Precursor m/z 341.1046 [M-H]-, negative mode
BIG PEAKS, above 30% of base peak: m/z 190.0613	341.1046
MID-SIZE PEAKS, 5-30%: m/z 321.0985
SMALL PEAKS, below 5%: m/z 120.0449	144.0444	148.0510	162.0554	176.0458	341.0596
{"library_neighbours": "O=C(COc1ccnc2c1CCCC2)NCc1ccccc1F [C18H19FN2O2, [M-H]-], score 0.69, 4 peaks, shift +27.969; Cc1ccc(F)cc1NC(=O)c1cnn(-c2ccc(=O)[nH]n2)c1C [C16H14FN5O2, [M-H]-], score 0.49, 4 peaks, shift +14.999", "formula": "C17H15FN4O3", "fragments": "321.0985 C17H13N4O3-; 190.0613 C9H8N3O2-; 176.0458 C8H6N3O2-", "neutral_losses": "FH (hydrogen fluoride) to 321.0985", "rdbe": "12", "groups": "amide, benzene ring, pyridine, aryl fluoride", "smiles": "Cc1ccc(F)c(NC(=O)Cn2cc(-c3nnc(C)o3)ccc2=O)c1", "name": "N-(2-FLUORO-5-METHYLPHENYL)-2-[5-(5-METHYL-1,3,4-OXADIAZOL-2-YL)-2-OXO-1,2-DIHYDROPYRIDIN-1-YL]ACETAMIDE", "instrument": "Orbitrap ID-X", "collision_energy": "NCE 20%"}
